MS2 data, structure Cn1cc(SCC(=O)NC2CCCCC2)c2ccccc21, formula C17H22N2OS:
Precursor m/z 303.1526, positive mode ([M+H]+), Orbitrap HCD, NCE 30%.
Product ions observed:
strong (>30%): 100.1118 [C6H14N+] 162.0370 [C9H8NS+]
medium (5-30%): 83.0853 [C6H11+] 133.0646 221.0743 [C11H13N2OS+] 303.1522 [C17H23N2OS+]
weak (<5%): 132.0806 [C9H10N+] 204.0476 [C11H10NOS+]
